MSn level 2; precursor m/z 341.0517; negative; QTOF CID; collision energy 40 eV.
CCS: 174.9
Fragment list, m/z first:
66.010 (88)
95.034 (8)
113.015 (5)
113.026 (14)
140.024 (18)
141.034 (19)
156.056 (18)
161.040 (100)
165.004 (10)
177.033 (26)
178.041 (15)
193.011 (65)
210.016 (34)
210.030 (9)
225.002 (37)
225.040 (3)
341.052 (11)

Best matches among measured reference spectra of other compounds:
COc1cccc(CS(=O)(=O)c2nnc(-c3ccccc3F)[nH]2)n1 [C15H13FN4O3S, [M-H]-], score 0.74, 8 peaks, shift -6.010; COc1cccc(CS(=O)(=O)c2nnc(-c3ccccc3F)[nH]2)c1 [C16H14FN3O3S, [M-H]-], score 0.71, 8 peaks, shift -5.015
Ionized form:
[M-H]-
Formulas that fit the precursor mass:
C16H11FN4O2S (+0.9 ppm), C7H11F5N4O6 (-2.6 ppm), C12H17ClF2N2O3S (-7.8 ppm), C12H12F5N2O2P (+9.7 ppm); 124 CHNOPSFCl formulas within 10 ppm
Suggest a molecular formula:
C16H11FN4O2S
Q: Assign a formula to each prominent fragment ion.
140.024 C8H2N3-, 66.010 C2N3-
Predicted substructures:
sulfone; nitrile; benzene ring; aryl fluoride
Annotated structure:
c1(F)ccccc1-c1nnc(S(=O)(=O)Cc2ccccc2C#N)[nH]1
Name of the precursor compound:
2-({[5-(2-fluorophenyl)-4H-1,2,4-triazol-3-yl]sulfonyl}methyl)benzonitrile
